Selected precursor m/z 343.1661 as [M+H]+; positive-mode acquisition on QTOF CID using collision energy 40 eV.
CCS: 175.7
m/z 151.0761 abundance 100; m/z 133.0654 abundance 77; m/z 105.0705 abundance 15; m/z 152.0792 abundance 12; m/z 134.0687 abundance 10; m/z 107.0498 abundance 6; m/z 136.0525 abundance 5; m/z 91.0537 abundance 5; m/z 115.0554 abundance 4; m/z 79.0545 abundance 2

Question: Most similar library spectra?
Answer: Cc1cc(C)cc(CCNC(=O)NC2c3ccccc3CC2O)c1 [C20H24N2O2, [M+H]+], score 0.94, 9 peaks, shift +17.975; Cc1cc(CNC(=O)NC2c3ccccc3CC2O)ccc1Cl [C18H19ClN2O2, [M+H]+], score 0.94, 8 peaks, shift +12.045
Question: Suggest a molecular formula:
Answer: C19H22N2O4
Question: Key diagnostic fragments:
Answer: 107.0498 = hydroxybenzyl; 91.0537 = benzyl/tropylium
Question: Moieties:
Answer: alcohol; methoxy; urea; benzene ring
Question: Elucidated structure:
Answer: COc1ccc(CNC(=O)NC2c3ccccc3CC2O)cc1OC
